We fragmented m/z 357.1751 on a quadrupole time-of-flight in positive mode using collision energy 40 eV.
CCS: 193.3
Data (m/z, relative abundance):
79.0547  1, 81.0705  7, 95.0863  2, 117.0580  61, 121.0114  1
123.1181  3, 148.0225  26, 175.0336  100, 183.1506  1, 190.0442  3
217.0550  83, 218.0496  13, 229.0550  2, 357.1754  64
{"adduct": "[M+H]+", "formula": "C19H24N4OS", "rdbe": "10", "smiles": "n12cc(-c3ccccc3)nc1sc(NCC1(CCO)CCCCC1)n2", "name": "2-{1-[({6-phenylimidazo[2,1-b][1,3,4]thiadiazol-2-yl}amino)methyl]cyclohexyl}ethan-1-ol"}
